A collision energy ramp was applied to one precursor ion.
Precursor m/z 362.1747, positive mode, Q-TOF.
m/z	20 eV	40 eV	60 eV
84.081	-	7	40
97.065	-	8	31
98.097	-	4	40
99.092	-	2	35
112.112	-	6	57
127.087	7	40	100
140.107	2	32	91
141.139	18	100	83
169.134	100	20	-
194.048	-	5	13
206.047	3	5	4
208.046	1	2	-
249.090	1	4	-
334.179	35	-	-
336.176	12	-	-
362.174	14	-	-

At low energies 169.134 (C9H17N2O+) dominates the spectrum; 127.087 (C6H11N2O+) does so at high energies.
adduct	[M+H]+
fragments	334.179 C17H25ClN5+, 194.048 C9H9ClN3+, 169.134 C9H17N2O+, 141.139 C8H17N2+, 140.107 C8H14NO+, 127.087 C6H11N2O+, 112.112 C7H14N+, 99.092 C5H11N2+
formula	C18H24ClN5O
smiles	CCCC1(C)C(=O)NCCN1Cc1nnc(-c2ccc(Cl)cc2)n1C
